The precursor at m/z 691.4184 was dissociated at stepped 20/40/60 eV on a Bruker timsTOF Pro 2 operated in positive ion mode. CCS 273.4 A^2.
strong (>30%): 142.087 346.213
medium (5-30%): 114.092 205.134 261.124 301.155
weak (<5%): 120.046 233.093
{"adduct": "[2M+H]+", "neutral_mass": "345.2052", "formula": "C19H27N3O3", "fragments": "346.213 C19H28N3O3+; 142.087 C7H12NO2+; 114.092 C6H12NO+", "smiles": "CCNC(=O)CCCC(=O)Nc1ccc(C(=O)NC2CCCC2)cc1"}
